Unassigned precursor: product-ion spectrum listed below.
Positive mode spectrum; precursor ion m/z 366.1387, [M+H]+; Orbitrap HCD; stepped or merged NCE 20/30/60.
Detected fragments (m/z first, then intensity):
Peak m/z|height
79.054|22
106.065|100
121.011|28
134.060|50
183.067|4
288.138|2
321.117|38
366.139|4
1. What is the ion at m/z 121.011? C7H5S+
2. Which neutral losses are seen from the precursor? CH3NO (formamide (or NH3 + CO)) to 321.117
3. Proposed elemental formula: C19H19N5OS
4. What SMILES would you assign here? c1ccccc1C(Sc1nc(N(C)C)c(C#N)c(CC)c1C#N)C(N)=O
